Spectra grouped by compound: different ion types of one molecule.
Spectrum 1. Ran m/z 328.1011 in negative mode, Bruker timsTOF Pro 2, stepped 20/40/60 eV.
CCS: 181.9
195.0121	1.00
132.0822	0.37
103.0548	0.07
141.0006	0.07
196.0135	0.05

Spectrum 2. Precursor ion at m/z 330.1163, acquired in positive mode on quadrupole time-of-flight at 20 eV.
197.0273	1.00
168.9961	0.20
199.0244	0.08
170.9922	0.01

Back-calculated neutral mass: 329.1084 from 328.1011 as [M-H]-; 329.1090 from 330.1163 as [M+H]+.
{"formula": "C18H19NO3S", "fragments": "from the [M+H]+ precursor, 197.0273 C9H9O3S+, 168.9961 C7H5O3S+", "name": "N-(2,3-dihydro-1H-inden-5-yl)-2-(ethanesulfonyl)benzamide", "smiles": "CCS(=O)(=O)c1ccccc1C(=O)Nc1ccc2c(c1)CCC2"}
